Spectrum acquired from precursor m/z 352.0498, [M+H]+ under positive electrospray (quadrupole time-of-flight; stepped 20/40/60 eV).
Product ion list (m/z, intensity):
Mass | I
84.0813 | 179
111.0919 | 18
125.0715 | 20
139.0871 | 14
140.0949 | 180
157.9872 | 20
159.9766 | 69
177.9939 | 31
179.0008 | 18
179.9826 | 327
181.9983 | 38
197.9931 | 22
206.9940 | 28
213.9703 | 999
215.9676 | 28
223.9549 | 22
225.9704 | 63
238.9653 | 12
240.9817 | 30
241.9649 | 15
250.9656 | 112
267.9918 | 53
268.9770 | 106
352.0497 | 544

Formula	C13H13ClF3N3OS
Smiles	CC(C)(C)c1nc(CSc2ncc(C(F)(F)F)cc2Cl)no1
Name	2-{[(5-tert-butyl-1,2,4-oxadiazol-3-yl)methyl]sulfanyl}-3-chloro-5-(trifluoromethyl)pyridine
